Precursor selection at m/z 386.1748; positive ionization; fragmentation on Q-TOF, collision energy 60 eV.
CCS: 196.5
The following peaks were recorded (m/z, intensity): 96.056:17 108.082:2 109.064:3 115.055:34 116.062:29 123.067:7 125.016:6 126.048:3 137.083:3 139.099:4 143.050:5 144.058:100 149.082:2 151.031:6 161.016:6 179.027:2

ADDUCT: [M+H]+
NEUTRAL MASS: 385.1669
FORMULA: C20H24ClN5O
FRAGMENTS: 161.016 C10H6Cl+, 151.031 C9H8Cl+, 143.050 C10H7O+, 125.016 C7H6Cl+, 123.067 C5H7N4+, 116.062 C9H8+, 115.055 C9H7+, 96.056 C4H6N3+
SMILES: CN(Cc1nccc(N)n1)C1CCN(C(=O)C2CC2c2ccc(Cl)cc2)C1
